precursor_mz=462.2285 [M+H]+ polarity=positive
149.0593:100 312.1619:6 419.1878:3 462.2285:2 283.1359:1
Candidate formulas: C17H35F3N5O2PS (+2.4 ppm), C26H28FN5O2 (-3.2 ppm), C18H30ClF2N9O (-3.8 ppm); 70 CHNOPSFCl formulas within 5 ppm. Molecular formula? C26H28FN5O2. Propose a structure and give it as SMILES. Fc1ccccc1N1CCN(c2ncc3c(n2)CCN(Cc2ccc4c(c2)OCCO4)C3)CC1. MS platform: Orbitrap ID-X. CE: NCE 30%.
